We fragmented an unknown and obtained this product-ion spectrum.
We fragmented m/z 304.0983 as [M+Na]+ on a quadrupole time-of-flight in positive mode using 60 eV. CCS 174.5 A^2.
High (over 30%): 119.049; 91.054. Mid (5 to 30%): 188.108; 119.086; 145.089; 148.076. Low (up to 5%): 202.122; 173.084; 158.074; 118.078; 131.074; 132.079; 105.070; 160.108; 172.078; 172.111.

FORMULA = C14H19NO3S
SMILES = Cc1ccc(C(=O)N(C)C2(C)CCS(=O)(=O)C2)cc1
